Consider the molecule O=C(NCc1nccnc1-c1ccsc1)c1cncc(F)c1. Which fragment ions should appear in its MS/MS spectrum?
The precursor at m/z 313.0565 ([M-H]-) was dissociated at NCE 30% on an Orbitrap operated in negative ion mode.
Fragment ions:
major (30-100%): [139.0305; 216.0226; 313.0554]
moderate (5-30%): [41.9980; 96.0248; 188.0279]
minor (0-5%): [161.0171; 173.0170; 186.0464; 189.0117; 295.0450]
